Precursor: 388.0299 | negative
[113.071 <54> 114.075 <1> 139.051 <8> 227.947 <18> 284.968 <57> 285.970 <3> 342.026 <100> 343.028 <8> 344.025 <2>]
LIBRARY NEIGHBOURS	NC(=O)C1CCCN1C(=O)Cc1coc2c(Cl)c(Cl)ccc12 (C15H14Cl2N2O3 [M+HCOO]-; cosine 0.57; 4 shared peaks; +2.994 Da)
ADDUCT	[M+HCOO]-
FORMULA	C13H15BrFN3O2
PRECURSOR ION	C14H16BrFN3O4-
FRAGMENTS	342.026 C13H14BrFN3O2-, 284.968 C10H7BrFN2O2-, 113.071 C5H9N2O-
SMILES	C=CCNC(=O)CNC(=O)NCc1cc(F)cc(Br)c1
INSTRUMENT	Bruker timsTOF Pro 2
COLLISION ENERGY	20 eV
CCS	180.2
